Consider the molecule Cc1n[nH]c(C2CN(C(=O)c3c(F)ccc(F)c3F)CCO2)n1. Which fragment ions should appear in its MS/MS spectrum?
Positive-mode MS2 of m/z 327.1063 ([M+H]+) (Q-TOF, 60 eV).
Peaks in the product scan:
{"mzs": [238.0594,169.0268,159.0075,158.0218,138.0156,137.0828,131.0111,81.0143], "intensities": [3,3,100,7,3,5,54,11], "ann": ["","","","C7H3F3N+","","","C6H2F3+",""]}
Ion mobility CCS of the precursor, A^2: 165.5
